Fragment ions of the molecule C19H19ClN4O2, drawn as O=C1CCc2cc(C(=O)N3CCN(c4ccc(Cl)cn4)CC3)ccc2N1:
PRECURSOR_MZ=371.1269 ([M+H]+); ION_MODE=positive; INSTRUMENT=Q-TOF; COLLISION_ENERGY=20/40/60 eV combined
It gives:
| m/z | rel. int. | ion |
|---|---|---|
| 91.0546 | 30 | C7H7+ |
| 104.0497 | 20 | C7H6N+ |
| 117.0577 | 29 | C8H7N+ |
| 118.0654 | 122 | C8H8N+ |
| 146.0604 | 89 | C9H8NO+ |
| 174.0553 | 999 | C10H8NO2+ |
| 371.1273 | 36 | C19H20ClN4O2+ |
Collision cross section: 188.8
